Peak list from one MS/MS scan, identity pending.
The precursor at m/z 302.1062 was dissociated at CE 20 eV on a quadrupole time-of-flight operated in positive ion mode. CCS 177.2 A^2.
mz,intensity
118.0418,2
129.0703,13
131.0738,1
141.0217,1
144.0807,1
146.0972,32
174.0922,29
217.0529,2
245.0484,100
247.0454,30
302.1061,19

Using [M+H]+, the arithmetic 302.1062 - 1.0073 gives 301.0989 Da for M.
Considering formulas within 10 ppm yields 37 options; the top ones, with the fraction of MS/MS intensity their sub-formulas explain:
C13H19NO5S +1.8 ppm, 86%
C16H16ClN3O +2.4 ppm, 86%
C15H16N3O2P +3.0 ppm, 86%
Peak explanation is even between C16H16ClN3O and C13H19NO5S. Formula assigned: C16H16ClN3O (+2.4 ppm, RDBE 10).
Given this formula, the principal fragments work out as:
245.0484 C13H10ClN2O+, loss of C3H7N
174.0922 C11H12NO+, loss of C5H5ClN2
146.0972 C10H12N+, loss of C6H5ClN2O
Parts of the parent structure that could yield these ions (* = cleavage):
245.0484 *C(=O)c1ccc(CNc2ccc(Cl)cn2)cc1
174.0922 *Cc1ccc(C(=O)NC2CC2)cc1
Annotation: O=C(NC1CC1)c1ccc(CNc2ccc(Cl)cn2)cc1, C16H16ClN3O
